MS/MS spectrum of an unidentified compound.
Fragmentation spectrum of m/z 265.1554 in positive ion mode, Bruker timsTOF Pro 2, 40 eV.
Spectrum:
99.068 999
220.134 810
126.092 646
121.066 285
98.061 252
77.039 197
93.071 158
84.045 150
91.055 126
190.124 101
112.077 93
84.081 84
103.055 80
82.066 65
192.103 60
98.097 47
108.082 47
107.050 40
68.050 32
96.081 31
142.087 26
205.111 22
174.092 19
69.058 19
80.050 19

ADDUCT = [M+H]+
NEUTRAL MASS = 264.1474
PRECURSOR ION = C14H21N2O3+
FRAGMENTS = 220.134 C13H18NO2+; 126.092 C7H12NO+; 121.066 C8H9O+; 99.068 C5H9NO+; 98.061 C5H8NO+
NEUTRAL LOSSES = CH3NO (formamide (or NH3 + CO)) to 220.134
FORMULA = C14H20N2O3
SMILES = CC1OCCN(CCOc2ccccc2)C1C(N)=O
